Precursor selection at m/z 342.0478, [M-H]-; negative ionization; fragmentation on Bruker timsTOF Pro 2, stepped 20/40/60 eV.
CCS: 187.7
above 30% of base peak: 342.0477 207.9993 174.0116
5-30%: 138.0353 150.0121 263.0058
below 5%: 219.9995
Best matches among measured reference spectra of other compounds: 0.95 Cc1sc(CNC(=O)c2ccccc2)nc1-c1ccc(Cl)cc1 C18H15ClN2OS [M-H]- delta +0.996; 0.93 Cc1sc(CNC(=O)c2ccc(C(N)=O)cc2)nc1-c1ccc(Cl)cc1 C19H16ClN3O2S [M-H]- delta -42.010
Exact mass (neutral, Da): 343.0546
Empirical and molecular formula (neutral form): C17H14ClN3OS
Which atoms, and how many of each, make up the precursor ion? C17H13ClN3OS-
Suggested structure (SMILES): c1(CNC(=O)c2ccncc2)nc(-c2ccc(Cl)cc2)c(C)s1
